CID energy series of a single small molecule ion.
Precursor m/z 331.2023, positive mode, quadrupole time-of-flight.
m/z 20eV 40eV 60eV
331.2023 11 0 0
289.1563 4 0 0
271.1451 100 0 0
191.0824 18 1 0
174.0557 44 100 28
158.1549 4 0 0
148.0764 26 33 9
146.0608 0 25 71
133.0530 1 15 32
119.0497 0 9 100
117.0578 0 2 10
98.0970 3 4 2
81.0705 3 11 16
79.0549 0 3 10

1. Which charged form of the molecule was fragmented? [M+H]+
2. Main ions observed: 271.1451 C16H19N2O2+, 191.0824 C10H11N2O2+, 174.0557 C10H8NO2+, 148.0764 C9H10NO+, 146.0608 C9H8NO+, 133.0530 C8H7NO+, 117.0578 C8H7N+, 81.0705 C6H9+
3. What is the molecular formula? C19H26N2O3
4. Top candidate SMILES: N(C(=O)c1cc2cc(OC)ccc2[nH]1)C1CCC(OC(C)C)CC1
5. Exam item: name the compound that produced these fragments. 5-methoxy-N-[4-(propan-2-yloxy)cyclohexyl]-1H-indole-2-carboxamide
